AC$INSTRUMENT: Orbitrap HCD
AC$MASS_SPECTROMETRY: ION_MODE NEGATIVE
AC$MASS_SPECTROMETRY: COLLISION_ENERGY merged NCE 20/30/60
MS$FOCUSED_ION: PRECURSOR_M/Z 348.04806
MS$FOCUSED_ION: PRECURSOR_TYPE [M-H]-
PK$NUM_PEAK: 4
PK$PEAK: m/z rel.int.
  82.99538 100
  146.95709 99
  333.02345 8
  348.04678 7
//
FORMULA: C15H15N3O3S2
PRECURSOR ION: C15H14N3O3S2-
FRAGMENTS: 333.02345 C14H11N3O3S2-
NEUTRAL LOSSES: CH3 (a methyl radical) to 333.02345
GROUPS: sulfonamide; benzene ring; thiophene; pyrazole
SMILES: c1cccc(-n2c(=O)c(NS(=O)(=O)c3cccs3)c(C)n2C)c1
